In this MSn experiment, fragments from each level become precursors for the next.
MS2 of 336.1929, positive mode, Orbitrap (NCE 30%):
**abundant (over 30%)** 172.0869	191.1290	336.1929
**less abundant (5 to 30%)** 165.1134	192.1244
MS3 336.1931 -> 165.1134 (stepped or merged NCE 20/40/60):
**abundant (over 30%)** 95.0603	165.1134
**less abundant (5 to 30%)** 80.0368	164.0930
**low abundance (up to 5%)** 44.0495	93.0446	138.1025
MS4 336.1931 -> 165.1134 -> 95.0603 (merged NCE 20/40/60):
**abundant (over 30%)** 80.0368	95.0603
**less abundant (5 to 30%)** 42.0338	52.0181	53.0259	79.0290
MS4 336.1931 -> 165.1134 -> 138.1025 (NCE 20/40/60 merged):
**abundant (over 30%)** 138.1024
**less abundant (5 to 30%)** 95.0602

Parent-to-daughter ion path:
C18H22N7+ -(C10H9N3)-> C8H13N4+ -(CHN)-> C7H12N3+
ADDUCT: [M+H]+
FORMULA: C18H21N7
NAME: N,N-dimethyl-6-[4-(quinazolin-4-yl)piperazin-1-yl]pyrimidin-4-amine
SMILES: CN(C)c1cc(N2CCN(c3ncnc4ccccc34)CC2)ncn1
